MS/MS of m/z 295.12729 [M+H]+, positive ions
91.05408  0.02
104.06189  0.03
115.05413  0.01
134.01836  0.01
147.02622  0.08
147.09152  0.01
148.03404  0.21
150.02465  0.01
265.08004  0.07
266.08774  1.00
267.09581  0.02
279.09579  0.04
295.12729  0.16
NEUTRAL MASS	294.1191
CANDIDATE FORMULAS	C15H19FN2OS (-0.7 ppm), C8H19N6O4P (-1.8 ppm), C17H23ClS (-3.0 ppm), C18H18N2S (+3.2 ppm); 14 CHNOPSFCl formulas within 5 ppm
FORMULA	C18H18N2S
CLASS	Azoles / Thiazoles
NAME	Fatostatin
SMILES	CCCc1cc(-c2nc(-c3ccc(C)cc3)cs2)ccn1
INSTRUMENT	Orbitrap ID-X
COLLISION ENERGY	NCE 60
